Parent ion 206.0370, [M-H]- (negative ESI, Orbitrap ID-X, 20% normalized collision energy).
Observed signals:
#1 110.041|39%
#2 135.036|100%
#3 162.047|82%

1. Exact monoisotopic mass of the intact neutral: 207.0444
2. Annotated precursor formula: C9H5FN3O2-
3. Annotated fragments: 162.047 C8H5FN3-
4. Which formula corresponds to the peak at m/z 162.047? C8H5FN3-
5. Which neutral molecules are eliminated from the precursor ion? CO2 (carbon dioxide) to 162.047
6. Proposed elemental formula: C9H6FN3O2
7. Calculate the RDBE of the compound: 8
8. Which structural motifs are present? carboxylic acid; benzene ring; aryl fluoride
9. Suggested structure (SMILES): c1nn(-c2ccc(F)cc2)nc1C(=O)O
